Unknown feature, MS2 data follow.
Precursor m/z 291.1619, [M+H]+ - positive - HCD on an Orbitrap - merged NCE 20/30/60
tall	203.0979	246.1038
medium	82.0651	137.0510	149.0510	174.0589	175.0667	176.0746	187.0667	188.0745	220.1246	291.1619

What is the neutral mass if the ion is [M+H]+? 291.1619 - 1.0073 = 290.1546 Da.
7 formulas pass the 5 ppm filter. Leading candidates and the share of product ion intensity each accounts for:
C7H21ClF2N8 +0.2 ppm, 45%
C15H19FN4O +1.2 ppm, 100%
C17H23ClN2 -1.2 ppm, 3%
C15H19FN4O is favoured by the fragmentation data (+1.2 ppm; RDBE 8).
Explaining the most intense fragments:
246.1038 C13H13FN3O+, loss of dimethylamine or ethylamine (C2H7N)
220.1246 C12H15FN3+, loss of C3H5NO
203.0979 C12H12FN2+, loss of C3H8N2O
188.0745 C11H9FN2+, loss of C4H11N2O
187.0667 C11H8FN2+, loss of C4H12N2O
176.0746 C10H9FN2+, loss of C5H11N2O
175.0667 C10H8FN2+, loss of C5H12N2O
For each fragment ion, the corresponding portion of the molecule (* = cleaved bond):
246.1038 *C(=O)N1CCC(c2nc3c(F)cccc3[nH]2)CC1
220.1246 *N1CCC(c2nc3c(F)cccc3[nH]2)CC1
203.0979 *CCC(CC*)c1nc2c(F)cccc2[nH]1
Match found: C15H19FN4O / CCNC(=O)N1CCC(c2nc3c(F)cccc3[nH]2)CC1
